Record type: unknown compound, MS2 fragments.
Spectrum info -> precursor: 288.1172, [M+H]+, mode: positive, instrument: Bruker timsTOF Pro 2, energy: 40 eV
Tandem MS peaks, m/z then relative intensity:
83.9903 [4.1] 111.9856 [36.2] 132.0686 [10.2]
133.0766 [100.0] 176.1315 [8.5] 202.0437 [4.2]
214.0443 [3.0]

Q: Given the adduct [M+H]+, what is the neutral mass? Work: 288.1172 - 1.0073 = 287.1099 Da.
formula_candidates=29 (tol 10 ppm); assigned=C15H17N3OS; error=+2.4 ppm; rdbe=9
Fragment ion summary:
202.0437 C10H8N3S+, loss of C5H10O
176.1315 C11H16N2+, loss of C4H2NOS
133.0766 C8H9N2+, loss of C7H9NOS
132.0686 C8H8N2+, loss of C7H10NOS
111.9856 C4H2NOS+, loss of C11H16N2
Pretty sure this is 3-(propan-2-yl)-1-(1,3-thiazole-4-carbonyl)-1,2,3,4-tetrahydroquinoxaline, C15H17N3OS, SMILES CC(C)C1CN(C(=O)c2cscn2)c2ccccc2N1.
